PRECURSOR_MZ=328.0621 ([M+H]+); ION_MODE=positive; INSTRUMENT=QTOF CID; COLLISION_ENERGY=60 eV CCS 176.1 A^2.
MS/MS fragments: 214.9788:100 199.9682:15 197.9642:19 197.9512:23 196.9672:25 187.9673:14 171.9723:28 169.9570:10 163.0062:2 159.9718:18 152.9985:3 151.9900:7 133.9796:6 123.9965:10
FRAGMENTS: 214.9788 C8H5Cl2N2O+; 197.9512 C8H2Cl2NO+; 196.9672 C8H3Cl2N2+
FORMULA: C14H15Cl2N3O2
RDBE: 8
SMILES: CCC(C)NC(=O)Cn1cnc2c(Cl)cc(Cl)cc2c1=O
